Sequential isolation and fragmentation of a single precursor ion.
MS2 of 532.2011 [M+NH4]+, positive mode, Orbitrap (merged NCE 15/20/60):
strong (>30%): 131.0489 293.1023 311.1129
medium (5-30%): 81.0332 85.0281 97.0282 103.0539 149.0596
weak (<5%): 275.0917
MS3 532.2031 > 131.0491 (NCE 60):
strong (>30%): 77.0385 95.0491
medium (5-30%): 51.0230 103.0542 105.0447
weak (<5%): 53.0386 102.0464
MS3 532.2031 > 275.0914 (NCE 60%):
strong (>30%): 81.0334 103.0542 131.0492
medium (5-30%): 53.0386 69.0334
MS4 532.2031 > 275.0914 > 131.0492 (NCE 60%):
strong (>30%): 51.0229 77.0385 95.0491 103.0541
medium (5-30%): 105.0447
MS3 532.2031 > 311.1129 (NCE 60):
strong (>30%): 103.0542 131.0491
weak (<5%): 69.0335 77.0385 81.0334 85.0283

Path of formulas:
C23H34NO13+ -(C14H27NO12)-> C9H7O+
C23H34NO13+ -(C8H19NO8)-> C15H15O5+ -(C6H8O4)-> C9H7O+
C23H34NO13+ -(C8H15NO6)-> C15H19O7+
1. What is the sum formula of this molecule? C23H30O13
2. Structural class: Phenylpropanoids and polyketides > Cinnamic acids and derivatives > Cinnamic acid esters
3. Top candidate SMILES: CC(=O)OC1C(CO)OC(CO)(OC2OC(COC(=O)C=Cc3ccccc3)C(O)C(O)C2O)C1O
